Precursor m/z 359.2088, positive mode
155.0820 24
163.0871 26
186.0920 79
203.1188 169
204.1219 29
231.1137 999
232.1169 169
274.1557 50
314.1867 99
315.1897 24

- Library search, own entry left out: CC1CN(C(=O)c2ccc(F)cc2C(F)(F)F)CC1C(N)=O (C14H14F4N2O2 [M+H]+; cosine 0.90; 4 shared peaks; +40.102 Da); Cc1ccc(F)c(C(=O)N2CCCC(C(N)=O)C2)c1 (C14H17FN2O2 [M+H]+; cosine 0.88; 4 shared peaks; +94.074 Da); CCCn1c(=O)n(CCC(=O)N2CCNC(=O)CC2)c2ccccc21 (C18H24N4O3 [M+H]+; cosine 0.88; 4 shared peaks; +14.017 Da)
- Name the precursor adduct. [M+H]+
- what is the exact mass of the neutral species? 358.2005
- Give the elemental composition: C19H26N4O3
- Note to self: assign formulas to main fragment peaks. 314.1867 C18H24N3O2+; 231.1137 C13H15N2O2+; 203.1188 C12H15N2O+
- Structural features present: amide, lactam, aniline nitrogen, benzene ring, piperidine
- Annotation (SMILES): NC(=O)C1CCCN(c2ccc(C(=O)NC3CCCCNC3=O)cc2)C1
- Which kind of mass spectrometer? Bruker timsTOF Pro 2
- Which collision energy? 40 eV
- CCS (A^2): 198.8
